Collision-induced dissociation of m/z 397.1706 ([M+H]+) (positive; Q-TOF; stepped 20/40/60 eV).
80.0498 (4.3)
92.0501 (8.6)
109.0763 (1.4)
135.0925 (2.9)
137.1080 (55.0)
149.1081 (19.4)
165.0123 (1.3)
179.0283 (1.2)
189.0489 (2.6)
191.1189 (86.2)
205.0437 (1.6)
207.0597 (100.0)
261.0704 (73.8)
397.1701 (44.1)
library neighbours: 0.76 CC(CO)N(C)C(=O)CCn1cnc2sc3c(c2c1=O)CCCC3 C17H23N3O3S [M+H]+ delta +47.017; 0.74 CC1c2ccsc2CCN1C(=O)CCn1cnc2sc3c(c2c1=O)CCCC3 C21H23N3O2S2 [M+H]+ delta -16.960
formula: C21H24N4O2S
fragments: 207.0597 C10H11N2OS+, 191.1189 C11H15N2O+, 149.1081 C9H13N2+, 137.1080 C8H13N2+, 92.0501 C6H6N+
groups: amide, pyridine, thiophene, pyrimidine
smiles: CCN(Cc1ccccn1)C(=O)CCn1cnc2sc3c(c2c1=O)CCCC3
